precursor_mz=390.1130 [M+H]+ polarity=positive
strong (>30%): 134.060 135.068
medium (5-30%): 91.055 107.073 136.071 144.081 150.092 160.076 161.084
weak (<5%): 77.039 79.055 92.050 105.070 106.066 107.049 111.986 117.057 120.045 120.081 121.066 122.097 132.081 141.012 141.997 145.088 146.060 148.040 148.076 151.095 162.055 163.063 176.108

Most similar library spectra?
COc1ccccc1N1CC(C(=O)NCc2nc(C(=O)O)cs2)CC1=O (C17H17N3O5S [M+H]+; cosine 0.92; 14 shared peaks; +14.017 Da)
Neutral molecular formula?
C18H19N3O5S
Main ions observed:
150.092 C9H12NO+; 144.081 C10H10N+; 135.068 C8H9NO+; 134.060 C8H8NO+; 107.073 C7H9N+
Tentative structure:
COc1ccc(C)cc1N1CC(C(=O)NCc2nc(C(=O)O)cs2)CC1=O
Instrument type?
Bruker timsTOF Pro 2
Energy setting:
60 eV
CCS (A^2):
185.3
